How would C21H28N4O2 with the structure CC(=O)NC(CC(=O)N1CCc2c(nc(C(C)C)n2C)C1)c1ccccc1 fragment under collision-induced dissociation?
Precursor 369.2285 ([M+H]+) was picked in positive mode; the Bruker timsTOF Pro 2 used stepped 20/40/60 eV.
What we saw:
mz,intensity,formula
106.0654,30,C7H8N+
131.0497,24,C9H7O+
151.1237,29,C9H15N2+
163.1238,38,C10H15N2+
178.1347,17,C10H16N3+
180.1503,39,C10H18N3+
206.1295,22,C11H16N3O+
369.2290,100,C21H29N4O2+
Collision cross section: 186.6
